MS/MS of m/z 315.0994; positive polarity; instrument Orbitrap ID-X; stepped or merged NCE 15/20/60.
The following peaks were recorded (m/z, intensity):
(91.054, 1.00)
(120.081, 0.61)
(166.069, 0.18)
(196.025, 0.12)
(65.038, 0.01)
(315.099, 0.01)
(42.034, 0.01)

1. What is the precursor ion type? [M+H]+
2. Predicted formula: C17H18N2S2
3. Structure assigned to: Sulbentine
4. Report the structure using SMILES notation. c1cccc(CN2CN(Cc3ccccc3)CSC2=S)c1
